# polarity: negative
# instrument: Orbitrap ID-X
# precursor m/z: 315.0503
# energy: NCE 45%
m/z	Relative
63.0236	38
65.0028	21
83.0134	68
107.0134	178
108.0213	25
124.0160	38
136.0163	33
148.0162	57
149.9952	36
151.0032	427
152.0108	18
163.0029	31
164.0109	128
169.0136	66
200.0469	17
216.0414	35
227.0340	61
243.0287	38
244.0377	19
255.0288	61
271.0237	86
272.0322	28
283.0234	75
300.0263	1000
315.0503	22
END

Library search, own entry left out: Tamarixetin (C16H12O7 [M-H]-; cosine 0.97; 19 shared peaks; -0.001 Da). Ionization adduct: [M-H]-. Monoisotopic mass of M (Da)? 316.0583. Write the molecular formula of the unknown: C16H12O7. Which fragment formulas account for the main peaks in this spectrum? 300.0263 C15H8O7-, 283.0234 C15H7O6-, 271.0237 C14H7O6-, 255.0288 C14H7O5-, 164.0109 C8H4O4-, 151.0032 C7H3O4-, 148.0162 C8H4O3-, 107.0134 C6H3O2-. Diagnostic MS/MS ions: 151.0032 = flavonoid A-ring RDA ion (1,3A-). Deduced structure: COc1cc(-c2oc3cc(O)cc(O)c3c(=O)c2O)ccc1O. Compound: Isorhamnetin. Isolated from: Ginkgo biloba, Hippophae rhamnoides, Astragalus mongholicus, Vitis vinifera and others.
